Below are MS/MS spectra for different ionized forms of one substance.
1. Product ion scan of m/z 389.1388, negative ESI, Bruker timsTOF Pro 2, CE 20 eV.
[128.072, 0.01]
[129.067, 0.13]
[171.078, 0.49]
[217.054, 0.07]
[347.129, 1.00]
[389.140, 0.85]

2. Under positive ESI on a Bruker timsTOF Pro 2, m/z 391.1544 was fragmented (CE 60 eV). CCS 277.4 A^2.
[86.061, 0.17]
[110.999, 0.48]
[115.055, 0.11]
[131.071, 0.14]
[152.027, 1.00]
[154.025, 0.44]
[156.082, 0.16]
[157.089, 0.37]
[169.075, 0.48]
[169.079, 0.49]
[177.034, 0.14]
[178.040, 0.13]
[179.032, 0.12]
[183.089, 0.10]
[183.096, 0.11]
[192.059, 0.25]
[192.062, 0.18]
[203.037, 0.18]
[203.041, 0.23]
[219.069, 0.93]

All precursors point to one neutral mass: 390.1461 from 389.1388 as [M-H]-; 390.1471 from 391.1544 as [M+H]+.
FORMULA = C19H23ClN4O3
FRAGMENTS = from the [M-H]- precursor, 347.129 C17H20ClN4O2-; 217.054 C12H10ClN2-; 171.078 C7H11N2O3-; 129.067 C5H9N2O2-
SMILES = CC(=O)N1CC(O)CC1C(=O)NC(C)c1cnn(-c2ccc(Cl)cc2)c1C
